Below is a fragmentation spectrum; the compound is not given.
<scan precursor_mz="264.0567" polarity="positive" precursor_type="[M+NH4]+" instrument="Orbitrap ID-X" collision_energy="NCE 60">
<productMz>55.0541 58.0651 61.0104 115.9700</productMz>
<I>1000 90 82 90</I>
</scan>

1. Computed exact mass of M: 246.0232
2. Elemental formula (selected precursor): C6H18NO6S2+
3. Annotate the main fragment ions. 55.0541 C4H7+
4. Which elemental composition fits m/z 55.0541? C4H7+
5. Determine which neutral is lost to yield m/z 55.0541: C2H11NO6S2
6. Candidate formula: C6H14O6S2
7. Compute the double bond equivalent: 0
8. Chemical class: Organic acids and derivatives > Organic sulfonic acids and derivatives > Organosulfonic acids and derivatives
9. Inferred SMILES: CS(=O)(=O)OCCCCOS(C)(=O)=O
10. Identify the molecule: busulfan
